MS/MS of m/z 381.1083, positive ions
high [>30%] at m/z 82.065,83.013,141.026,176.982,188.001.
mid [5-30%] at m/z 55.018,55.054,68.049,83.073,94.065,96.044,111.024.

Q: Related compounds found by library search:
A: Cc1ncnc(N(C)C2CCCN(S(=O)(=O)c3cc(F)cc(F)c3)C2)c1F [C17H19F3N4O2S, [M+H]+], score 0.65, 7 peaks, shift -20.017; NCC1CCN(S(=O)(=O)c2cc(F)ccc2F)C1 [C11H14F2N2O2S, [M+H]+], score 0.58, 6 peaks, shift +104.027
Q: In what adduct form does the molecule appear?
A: [M+H]+
Q: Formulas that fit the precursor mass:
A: C18H18F2N2O3S (+1.1 ppm), C12H26ClO9P (+1.9 ppm), C21H12N6O2 (-3.0 ppm), C15H17ClF4N4O (-4.4 ppm); 80 CHNOPSFCl formulas within 5 ppm
Q: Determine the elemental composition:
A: C18H18F2N2O3S
Q: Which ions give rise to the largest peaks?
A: 176.982 C6H3F2O2S+, 96.044 C5H6NO+, 94.065 C6H8N+, 83.073 C5H9N+, 82.065 C5H8N+, 68.049 C4H6N+, 55.054 C4H7+, 55.018 C3H3O+
Q: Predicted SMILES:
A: O=C(Nc1ccccc1)C1CCN(S(=O)(=O)c2cccc(F)c2F)CC1
Q: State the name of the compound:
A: 1-(2,3-difluorobenzenesulfonyl)-N-phenylpiperidine-4-carboxamide
Q: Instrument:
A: Orbitrap ID-X
Q: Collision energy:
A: NCE 60
